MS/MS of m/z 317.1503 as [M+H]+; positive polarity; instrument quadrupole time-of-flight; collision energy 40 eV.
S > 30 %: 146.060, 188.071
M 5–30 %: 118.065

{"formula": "C17H20N2O4", "rdbe": "9", "smiles": "C1(C(=O)OC)CCCN1C(=O)c1ccc2c(c1)CCN2C(C)=O"}
